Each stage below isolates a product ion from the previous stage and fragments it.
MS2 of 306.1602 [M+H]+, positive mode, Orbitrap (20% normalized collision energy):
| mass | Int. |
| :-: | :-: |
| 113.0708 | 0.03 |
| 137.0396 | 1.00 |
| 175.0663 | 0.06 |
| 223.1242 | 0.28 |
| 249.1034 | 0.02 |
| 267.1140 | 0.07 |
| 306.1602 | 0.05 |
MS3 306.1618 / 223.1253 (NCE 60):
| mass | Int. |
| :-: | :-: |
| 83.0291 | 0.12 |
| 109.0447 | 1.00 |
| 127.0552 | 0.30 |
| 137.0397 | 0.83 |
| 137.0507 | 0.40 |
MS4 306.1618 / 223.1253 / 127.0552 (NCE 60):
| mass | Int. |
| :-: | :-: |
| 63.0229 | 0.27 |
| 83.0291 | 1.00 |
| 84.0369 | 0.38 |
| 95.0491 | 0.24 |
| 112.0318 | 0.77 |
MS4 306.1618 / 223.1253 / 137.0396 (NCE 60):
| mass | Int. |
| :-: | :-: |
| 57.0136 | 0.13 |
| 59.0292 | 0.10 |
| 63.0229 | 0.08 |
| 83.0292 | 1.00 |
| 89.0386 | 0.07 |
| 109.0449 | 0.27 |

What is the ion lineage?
C16H21FN3O2+, minus C4H5NO gives C12H16FN2O+, minus C4H10N2 gives C8H6FO+
- Deduce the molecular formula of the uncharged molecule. C16H20FN3O2
- Assigned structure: C1CC1NC(=O)N1CCN(C(=O)c2ccc(C)c(F)c2)CC1
